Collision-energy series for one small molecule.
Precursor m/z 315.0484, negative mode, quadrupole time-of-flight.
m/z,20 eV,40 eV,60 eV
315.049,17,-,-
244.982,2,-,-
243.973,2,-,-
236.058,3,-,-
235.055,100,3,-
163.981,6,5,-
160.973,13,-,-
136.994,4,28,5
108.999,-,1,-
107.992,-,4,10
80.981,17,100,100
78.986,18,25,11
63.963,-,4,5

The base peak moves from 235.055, C11H11N2O2S-, at the lowest energy to 80.981, C4HS-, at the highest.
adduct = [M-H]-
fragments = 235.055 C11H11N2O2S-, 160.973 C5H5O2S2-, 136.994 C6H3NOS-, 107.992 C5H2NS-, 80.981 C4HS-, 78.986 CH3O2S-
formula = C12H16N2O4S2
smiles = CS(=O)(=O)c1cc(C(=O)NCC(=O)N2CCCC2)cs1
